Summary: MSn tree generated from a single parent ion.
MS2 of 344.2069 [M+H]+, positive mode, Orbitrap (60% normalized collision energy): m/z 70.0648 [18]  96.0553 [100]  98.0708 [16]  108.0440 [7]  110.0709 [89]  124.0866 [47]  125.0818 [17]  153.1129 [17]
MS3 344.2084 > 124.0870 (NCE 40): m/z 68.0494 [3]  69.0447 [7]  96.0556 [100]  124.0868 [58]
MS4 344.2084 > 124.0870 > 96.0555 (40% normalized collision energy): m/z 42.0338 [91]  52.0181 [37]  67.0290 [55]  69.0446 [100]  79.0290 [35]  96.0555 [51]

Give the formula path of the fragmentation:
C18H26N5O2+ -(C12H16N2O2)-> C6H10N3+ -(C2H4)-> C4H6N3+
Formula	C18H25N5O2
Smiles	CCC(C)Oc1ccc(NC(=O)N2CCCn3nc(N)cc3C2)cc1
